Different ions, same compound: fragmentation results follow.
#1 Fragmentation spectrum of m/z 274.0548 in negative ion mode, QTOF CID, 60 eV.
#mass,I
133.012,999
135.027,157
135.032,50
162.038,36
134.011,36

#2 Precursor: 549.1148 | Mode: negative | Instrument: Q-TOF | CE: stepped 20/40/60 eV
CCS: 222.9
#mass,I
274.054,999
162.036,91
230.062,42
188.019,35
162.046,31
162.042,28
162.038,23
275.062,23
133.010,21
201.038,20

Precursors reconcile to 275.0621 from 274.0548 as [M-H]-, 275.0610 from 549.1148 as [2M-H]-.
FORMULA: C14H13NO3S
FRAGMENTS: from the [M-H]- precursor, 162.038 C9H8NS-, 135.027 C8H7S-, 133.012 C8H5S-
NAME: 1-[(1-benzothiophen-3-yl)methyl]-5-oxopyrrolidine-3-carboxylic acid
SMILES: O=C(O)C1CC(=O)N(Cc2csc3ccccc23)C1
